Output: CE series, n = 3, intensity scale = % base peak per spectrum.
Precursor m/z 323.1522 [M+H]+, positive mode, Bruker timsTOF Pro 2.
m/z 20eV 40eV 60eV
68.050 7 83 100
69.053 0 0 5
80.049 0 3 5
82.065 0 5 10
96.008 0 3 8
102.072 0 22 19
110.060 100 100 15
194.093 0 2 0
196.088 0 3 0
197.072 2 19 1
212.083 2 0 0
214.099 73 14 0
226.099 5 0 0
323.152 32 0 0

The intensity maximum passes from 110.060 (C6H8NO+) at low energy to 68.050 (C4H6N+) at high energy.
{"fragments": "214.099 C9H13FN3O2+, 197.072 C9H10FN2O2+, 110.060 C6H8NO+, 102.072 C5H9FN+, 82.065 C5H8N+, 68.050 C4H6N+", "formula": "C15H19FN4O3", "smiles": "Cc1noc(C)c1CN1CC(F)CC1CNC(=O)c1ccon1", "name": "N-{[(2S,4S)-1-[(3,5-dimethyl-1,2-oxazol-4-yl)methyl]-4-fluoropyrrolidin-2-yl]methyl}-1,2-oxazole-3-carboxamide"}
